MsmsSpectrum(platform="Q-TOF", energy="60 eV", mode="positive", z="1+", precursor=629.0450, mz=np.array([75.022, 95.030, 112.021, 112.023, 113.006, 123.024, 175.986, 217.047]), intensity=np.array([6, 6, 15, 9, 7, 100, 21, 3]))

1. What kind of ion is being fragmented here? [2M+H]+
2. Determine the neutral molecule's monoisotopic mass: 314.0195
3. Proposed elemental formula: C12H11FN2O3S2
4. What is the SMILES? NS(=O)(=O)c1ccc(CNC(=O)c2ccc(F)cc2)s1
